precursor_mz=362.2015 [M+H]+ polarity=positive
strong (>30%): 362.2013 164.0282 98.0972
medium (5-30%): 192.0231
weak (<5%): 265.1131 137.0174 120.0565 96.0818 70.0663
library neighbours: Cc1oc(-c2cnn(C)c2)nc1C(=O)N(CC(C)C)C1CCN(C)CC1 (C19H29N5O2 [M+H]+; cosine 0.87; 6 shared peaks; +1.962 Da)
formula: C18H27N5OS
fragments: 192.0231 C8H6N3OS+, 164.0282 C7H6N3S+, 98.0972 C6H12N+
groups: amide; tertiary amine; piperidine; pyrazole; thiazole
smiles: CC(C)CN(C(=O)c1cnc(-c2cnn(C)c2)s1)C1CCN(C)CC1
name: 2-(1-methyl-1H-pyrazol-4-yl)-N-(1-methylpiperidin-4-yl)-N-(2-methylpropyl)-1,3-thiazole-5-carboxamide
instrument: Bruker timsTOF Pro 2
collision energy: stepped 20/40/60 eV
ccs: 194.3
